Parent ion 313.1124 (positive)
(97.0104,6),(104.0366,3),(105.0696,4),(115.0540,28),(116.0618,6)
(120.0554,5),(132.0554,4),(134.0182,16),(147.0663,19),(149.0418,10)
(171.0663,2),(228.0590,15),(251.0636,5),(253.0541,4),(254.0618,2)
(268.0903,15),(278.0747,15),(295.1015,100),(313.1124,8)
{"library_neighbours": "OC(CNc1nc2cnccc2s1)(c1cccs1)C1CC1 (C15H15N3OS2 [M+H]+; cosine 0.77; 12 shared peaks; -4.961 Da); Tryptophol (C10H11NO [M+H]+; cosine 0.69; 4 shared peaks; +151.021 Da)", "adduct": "[M+H]+", "candidate_formulas": "C10H15F3N4O4 (+1.9 ppm), C16H16N4OS (+2.1 ppm), C8H17F5N4OS (+2.6 ppm); 23 CHNOPSFCl formulas within 5 ppm", "formula": "C16H16N4OS", "fragments": "295.1015 C16H15N4S+; 278.0747 C16H12N3S+; 149.0418 C9H9S+; 147.0663 C7H7N4+; 134.0182 C8H6S+", "neutral_losses": "H2O (water) to 295.1015", "smiles": "OC(CNc1ncnc2ncccc12)(c1cccs1)C1CC1", "instrument": "Orbitrap ID-X, MSn scans merged into one pseudo-MS2", "collision_energy": "NCE 15/20/40/60 merged"}
